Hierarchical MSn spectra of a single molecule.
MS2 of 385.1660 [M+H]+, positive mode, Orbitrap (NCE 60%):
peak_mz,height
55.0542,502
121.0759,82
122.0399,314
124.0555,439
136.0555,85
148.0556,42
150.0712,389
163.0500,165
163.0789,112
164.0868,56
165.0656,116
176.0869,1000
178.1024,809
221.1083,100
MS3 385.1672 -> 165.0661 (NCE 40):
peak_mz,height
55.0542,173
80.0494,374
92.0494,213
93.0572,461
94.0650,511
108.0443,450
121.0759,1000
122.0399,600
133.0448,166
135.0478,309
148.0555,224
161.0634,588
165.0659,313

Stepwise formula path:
C20H22FN4O3+ -(C12H13FN2O)-> C8H9N2O2+
What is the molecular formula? C20H21FN4O3
Structure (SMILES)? Cn1c(=O)oc2cc(NC(=O)NCC3CCN(c4ccc(F)cc4)C3)ccc21
